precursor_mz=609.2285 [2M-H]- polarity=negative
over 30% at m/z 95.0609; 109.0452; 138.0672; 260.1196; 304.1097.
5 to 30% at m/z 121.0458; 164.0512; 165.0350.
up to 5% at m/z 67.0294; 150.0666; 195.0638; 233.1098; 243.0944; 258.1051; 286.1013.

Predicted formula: C15H16FN3O3
Give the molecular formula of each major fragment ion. 138.0672 C6H8N3O-, 109.0452 C7H6F-, 95.0609 C5H7N2-
Degree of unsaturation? 9
SMILES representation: C(Cc1ccc(F)cc1)(NC(=O)c1cnn(CC)c1)C(=O)O
Which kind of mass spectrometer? Bruker timsTOF Pro 2
Energy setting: 60 eV
CCS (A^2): 233.6
